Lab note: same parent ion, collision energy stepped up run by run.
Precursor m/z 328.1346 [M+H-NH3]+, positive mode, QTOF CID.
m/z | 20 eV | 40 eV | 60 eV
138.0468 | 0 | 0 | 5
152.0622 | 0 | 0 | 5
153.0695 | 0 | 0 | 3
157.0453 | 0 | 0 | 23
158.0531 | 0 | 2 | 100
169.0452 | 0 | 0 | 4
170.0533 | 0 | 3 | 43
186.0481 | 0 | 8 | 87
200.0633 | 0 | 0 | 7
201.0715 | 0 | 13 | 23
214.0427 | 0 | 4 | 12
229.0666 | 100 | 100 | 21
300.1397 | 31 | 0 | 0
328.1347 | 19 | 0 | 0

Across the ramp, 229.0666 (C14H10FO2+) is the base peak at the low end and 158.0531 (C11H7F+) at the high end.
{"fragments": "300.1397 C18H19FNO2+, 229.0666 C14H10FO2+, 214.0427 C13H7FO2+, 201.0715 C13H10FO+, 186.0481 C12H7FO+, 170.0533 C12H7F+, 158.0531 C11H7F+, 157.0453 C11H6F+", "formula": "C19H21FN2O3", "smiles": "COc1ccc(-c2ccc(C(=O)NCC(C)(C)C(N)=O)c(F)c2)cc1", "name": "3-({3-fluoro-4'-methoxy-[1,1'-biphenyl]-4-yl}formamido)-2,2-dimethylpropanamide"}
